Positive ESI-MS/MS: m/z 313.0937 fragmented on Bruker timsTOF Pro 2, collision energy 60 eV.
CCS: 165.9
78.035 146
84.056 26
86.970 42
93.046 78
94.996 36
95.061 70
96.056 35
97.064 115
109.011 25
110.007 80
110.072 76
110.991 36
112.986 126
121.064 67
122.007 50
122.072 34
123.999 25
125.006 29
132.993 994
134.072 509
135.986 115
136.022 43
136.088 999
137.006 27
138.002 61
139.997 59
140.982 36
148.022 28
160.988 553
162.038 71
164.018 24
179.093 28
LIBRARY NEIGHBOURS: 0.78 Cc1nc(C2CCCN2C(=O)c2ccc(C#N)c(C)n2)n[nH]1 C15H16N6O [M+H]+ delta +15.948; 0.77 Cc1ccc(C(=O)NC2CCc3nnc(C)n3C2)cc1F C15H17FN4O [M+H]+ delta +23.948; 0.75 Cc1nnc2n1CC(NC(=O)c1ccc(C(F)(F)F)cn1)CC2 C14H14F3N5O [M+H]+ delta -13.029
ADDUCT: [M+H]+
FORMULA: C13H14F2N4OS
SMILES: s1ccc(C(=O)NC2CCc3nc(C)nn3C2)c1C(F)F
